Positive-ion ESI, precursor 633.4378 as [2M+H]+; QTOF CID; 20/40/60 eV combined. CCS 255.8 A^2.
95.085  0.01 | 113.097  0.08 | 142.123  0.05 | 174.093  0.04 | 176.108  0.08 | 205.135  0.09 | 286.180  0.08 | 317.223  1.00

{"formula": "C19H28N2O2", "fragments": "317.223 C19H29N2O2+, 286.180 C18H24NO2+, 205.135 C12H17N2O+, 176.108 C11H14NO+, 174.093 C11H12NO+, 142.123 C8H16NO+, 113.097 C7H13O+", "smiles": "CC(NCC1CC(=O)N(C)C1c1ccccc1)C1CCOCC1"}
